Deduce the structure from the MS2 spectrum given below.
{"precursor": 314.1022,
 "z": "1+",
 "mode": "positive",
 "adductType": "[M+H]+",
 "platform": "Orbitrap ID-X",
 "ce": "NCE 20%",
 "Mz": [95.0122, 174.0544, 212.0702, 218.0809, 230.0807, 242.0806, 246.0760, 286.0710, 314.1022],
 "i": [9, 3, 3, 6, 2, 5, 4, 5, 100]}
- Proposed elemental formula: C17H15NO5
- Present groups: ester; amide; benzene ring; furan
- Assigned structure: C(=O)(Nc1ccc2oc(C(=O)OCC)c(C)c2c1)c1ccco1
